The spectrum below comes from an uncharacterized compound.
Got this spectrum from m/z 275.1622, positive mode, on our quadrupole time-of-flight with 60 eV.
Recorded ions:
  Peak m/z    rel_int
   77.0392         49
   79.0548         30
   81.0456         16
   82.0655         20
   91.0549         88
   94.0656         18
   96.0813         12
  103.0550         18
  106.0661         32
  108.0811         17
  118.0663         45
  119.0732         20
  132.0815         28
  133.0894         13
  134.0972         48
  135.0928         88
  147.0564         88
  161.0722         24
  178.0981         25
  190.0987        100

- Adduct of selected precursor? [M+H]+
- Predicted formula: C13H18N6O
- Structure, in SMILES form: NC(=O)c1cc(C2CCCN(Cc3ncc[nH]3)C2)n[nH]1
- Assigned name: 3-{1-[(1H-imidazol-2-yl)methyl]piperidin-3-yl}-1H-pyrazole-5-carboxamide
